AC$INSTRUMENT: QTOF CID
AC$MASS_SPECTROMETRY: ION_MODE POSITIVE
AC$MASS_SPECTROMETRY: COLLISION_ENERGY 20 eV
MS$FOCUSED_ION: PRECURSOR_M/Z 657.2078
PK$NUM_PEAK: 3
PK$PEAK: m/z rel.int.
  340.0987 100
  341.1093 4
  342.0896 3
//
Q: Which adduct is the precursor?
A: [2M+Na]+
Q: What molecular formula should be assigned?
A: C17H19NO3S
Q: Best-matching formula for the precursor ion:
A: C34H38N2NaO6S2+
Q: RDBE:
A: 9
